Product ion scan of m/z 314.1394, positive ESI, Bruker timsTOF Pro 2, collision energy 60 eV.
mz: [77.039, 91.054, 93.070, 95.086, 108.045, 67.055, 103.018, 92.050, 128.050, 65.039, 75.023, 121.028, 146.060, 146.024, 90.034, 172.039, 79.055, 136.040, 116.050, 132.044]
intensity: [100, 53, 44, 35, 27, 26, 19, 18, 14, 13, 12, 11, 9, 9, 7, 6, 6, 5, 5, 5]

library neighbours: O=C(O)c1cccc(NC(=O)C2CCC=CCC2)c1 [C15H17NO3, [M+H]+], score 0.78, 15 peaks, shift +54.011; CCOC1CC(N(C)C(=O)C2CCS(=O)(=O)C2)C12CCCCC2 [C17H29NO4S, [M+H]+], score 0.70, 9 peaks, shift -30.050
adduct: [M+H]+
formula: C18H19NO4
precursor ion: C18H20NO4+
fragments: 108.045 C6H6NO+; 95.086 C7H11+; 93.070 C7H9+; 91.054 C7H7+; 77.039 C6H5+
smiles: CCOC(=O)c1ccc(N2C(=O)C3CC=C(C)CC3C2=O)cc1
